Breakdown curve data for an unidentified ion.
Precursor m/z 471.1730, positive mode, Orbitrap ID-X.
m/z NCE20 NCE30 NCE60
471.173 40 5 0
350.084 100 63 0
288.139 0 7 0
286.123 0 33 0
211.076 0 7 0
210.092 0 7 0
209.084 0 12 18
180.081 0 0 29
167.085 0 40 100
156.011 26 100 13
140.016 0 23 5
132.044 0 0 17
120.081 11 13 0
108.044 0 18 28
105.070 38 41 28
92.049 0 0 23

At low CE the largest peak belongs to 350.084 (C20H16NO3S+); by high CE, 167.085 (C13H11+) is largest.
Adduct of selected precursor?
[M+H]+
Major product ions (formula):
350.084 C20H16NO3S+; 286.123 C20H16NO+; 209.084 C14H11NO+; 180.081 C13H10N+; 167.085 C13H11+; 156.011 C6H6NO2S+; 140.016 C6H6NOS+; 132.044 C8H6NO+
Formula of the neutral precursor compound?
C28H26N2O3S
Molecular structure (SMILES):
O=C(Nc1ccc(S(=O)(=O)NCCc2ccccc2)cc1)C(c1ccccc1)c1ccccc1
Common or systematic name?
2,2-diphenyl-N-(4-{[(2-phenylethyl)amino]sulfonyl}phenyl)acetamide
